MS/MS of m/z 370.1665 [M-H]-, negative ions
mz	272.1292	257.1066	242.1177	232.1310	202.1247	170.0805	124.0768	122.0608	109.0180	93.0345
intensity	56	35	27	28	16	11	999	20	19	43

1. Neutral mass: 371.1733
2. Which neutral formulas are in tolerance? C21H25NO5 (+1.4 ppm), C19H22FN5O2 (-5.3 ppm), C20H26N3O2P (-6.7 ppm), C14H30FN3O3S2 (+6.8 ppm); 59 CHNOPSFCl formulas within 10 ppm
3. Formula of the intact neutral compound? C21H25NO5
4. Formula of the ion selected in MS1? C21H24NO5-
5. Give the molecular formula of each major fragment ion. 272.1292 C16H18NO3-; 124.0768 C7H10NO-; 93.0345 C6H5O-
6. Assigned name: 2-methyl-5-({N-methyl-1-[2-(4-methylphenyl)oxan-3-yl]formamido}methyl)furan-3-carboxylic acid
7. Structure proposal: Cc1ccc(C2OCCCC2C(=O)N(C)Cc2cc(C(=O)O)c(C)o2)cc1
8. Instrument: Bruker timsTOF Pro 2
9. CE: 40 eV
10. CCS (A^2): 193.0
